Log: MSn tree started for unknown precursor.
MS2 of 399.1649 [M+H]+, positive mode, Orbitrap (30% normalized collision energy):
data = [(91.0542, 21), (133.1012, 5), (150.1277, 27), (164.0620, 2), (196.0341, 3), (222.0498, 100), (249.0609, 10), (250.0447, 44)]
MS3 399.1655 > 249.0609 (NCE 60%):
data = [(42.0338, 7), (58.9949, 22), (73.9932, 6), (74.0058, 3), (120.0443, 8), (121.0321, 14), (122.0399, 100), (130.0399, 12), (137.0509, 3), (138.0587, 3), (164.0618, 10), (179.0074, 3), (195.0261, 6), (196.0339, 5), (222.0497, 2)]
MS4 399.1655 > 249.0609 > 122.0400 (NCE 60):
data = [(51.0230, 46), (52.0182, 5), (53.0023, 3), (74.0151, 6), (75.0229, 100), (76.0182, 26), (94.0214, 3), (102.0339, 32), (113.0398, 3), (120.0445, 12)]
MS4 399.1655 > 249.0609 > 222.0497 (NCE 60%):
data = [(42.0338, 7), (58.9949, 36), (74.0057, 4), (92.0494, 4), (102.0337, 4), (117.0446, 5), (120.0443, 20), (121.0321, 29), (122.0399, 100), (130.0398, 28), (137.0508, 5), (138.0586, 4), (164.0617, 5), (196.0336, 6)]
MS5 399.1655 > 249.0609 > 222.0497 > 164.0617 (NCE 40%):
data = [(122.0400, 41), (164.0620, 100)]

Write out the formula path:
C21H24FN4OS+ -(C10H14O)-> C11H10FN4S+ -(CHN)-> C10H9FN3S+ -(C2H2S)-> C8H7FN3+
Question: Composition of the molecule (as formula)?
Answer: C21H23FN4OS
Question: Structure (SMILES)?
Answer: CC(CCc1ccccc1)NC(=O)C(C)Sc1n[nH]c(-c2ccccc2F)n1
